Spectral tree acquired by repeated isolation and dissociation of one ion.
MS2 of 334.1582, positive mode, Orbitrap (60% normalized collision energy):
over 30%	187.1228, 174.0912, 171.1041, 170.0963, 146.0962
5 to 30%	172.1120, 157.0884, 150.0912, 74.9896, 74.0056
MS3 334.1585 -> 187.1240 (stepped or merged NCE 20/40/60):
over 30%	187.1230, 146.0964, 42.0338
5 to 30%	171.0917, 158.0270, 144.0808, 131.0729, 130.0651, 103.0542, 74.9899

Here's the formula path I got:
C17H24N3O2S+ -(C5H9NO2S)-> C12H15N2+
Adduct	[M+H]+
Formula	C17H23N3O2S
Smiles	C1(SC)=NC(c2ccc(N(C)C)cc2)C(C(=O)OCC)=C(C)N1
